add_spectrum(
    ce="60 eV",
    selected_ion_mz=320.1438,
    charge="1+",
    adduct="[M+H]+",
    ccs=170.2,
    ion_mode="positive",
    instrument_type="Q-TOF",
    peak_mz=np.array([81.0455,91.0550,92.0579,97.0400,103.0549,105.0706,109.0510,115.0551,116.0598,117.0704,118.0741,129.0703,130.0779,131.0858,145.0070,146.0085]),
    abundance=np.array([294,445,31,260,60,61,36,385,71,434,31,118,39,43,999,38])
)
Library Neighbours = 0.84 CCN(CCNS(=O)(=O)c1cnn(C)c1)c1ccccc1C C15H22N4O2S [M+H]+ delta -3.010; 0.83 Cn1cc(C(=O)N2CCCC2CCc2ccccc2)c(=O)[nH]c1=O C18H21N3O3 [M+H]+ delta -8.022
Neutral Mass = 319.1354
Formula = C16H21N3O2S
Fragments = 145.0070 C4H5N2O2S+, 117.0704 C9H9+, 91.0550 C7H7+
Smiles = Cn1cc(S(=O)(=O)N2CCC(c3ccccc3)C2(C)C)cn1
